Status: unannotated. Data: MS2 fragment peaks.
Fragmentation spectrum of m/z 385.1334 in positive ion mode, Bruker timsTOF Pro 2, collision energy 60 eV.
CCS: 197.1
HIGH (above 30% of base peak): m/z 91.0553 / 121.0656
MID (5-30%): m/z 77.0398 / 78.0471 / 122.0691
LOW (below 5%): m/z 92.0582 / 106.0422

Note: [M+H]+ assumed; M = 385.1334 - 1.0073 = 384.1261 Da.
Accurate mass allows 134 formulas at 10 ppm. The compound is C19H20N4O3S (+1.3 ppm, 12 rings plus double bonds).
Formulas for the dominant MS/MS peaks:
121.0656 C8H9O+, loss of C11H12N4O2S; methoxybenzyl
91.0553 C7H7+, loss of C12H14N4O3S; benzyl/tropylium
78.0471 C6H6+, loss of C13H15N4O3S
77.0398 C6H5+, loss of C13H16N4O3S; phenyl
Pieces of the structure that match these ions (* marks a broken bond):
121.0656 *Cc1ccc(OC)cc1
91.0553 *Cc1ccccc1
78.0471 *c1ccccc1
77.0398 *c1ccccc1
Taken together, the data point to n1[nH]c(=O)n(Cc2ccccc2)c1SCC(=O)NCc1ccc(OC)cc1 (C19H20N4O3S).
